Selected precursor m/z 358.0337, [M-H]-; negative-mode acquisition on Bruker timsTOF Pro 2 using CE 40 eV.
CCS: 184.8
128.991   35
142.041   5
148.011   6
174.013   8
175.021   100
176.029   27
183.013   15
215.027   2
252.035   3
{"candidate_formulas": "C16H11ClFN5S (+0.6 ppm), C14H15Cl2N3O4 (-8.3 ppm), C19H7ClFN5 (+10.0 ppm); 134 CHNOPSFCl formulas within 10 ppm", "formula": "C16H11ClFN5S", "fragments": "128.991 C6H3ClF-", "groups": "benzene ring, pyridine, imidazole, aryl fluoride, aryl chloride", "smiles": "Fc1cccc(Cl)c1CNc1nn2cc(-c3cccnc3)nc2s1"}
